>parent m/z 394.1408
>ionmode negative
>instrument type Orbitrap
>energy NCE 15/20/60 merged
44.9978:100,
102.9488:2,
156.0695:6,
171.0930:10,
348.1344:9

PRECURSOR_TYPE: [M+HCOO]-. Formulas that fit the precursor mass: C20H19N3O3 (-0.1 ppm), C17H23ClF3NO (+1.6 ppm), C14H20N7O2P (+2.8 ppm), C9H21F2N5O7 (+4.8 ppm); 31 CHNOPSFCl formulas within 5 ppm. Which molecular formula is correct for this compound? C20H19N3O3. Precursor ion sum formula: C21H20N3O5-. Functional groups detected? amide; benzene ring; pyrazole. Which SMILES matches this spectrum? Cn1nccc1-c1ccc(CCNC(=O)c2ccc3c(c2)OCO3)cc1.
